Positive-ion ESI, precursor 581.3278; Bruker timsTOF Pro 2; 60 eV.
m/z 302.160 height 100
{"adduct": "[2M+Na]+", "neutral_mass": "279.1695", "formula": "C13H21N5O2", "fragments": "302.160 C13H21N5NaO2+"}
